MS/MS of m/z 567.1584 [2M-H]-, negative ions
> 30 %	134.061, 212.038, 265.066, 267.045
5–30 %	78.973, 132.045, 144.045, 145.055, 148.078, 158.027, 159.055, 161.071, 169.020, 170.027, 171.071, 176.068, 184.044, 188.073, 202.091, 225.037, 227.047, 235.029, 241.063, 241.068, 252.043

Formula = C12H16N2O4S
Fragments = 212.038 C9H10NO3S-, 148.078 C9H10NO-, 134.061 C8H8NO-
Groups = amide, alcohol, sulfonamide, benzene ring
Smiles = Cc1c(C(=O)N2CC(C)(O)C2)cccc1S(N)(=O)=O
Name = 3-(3-hydroxy-3-methylazetidine-1-carbonyl)-2-methylbenzene-1-sulfonamide
Instrument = Bruker timsTOF Pro 2
Collision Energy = 60 eV
Ccs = 222.3
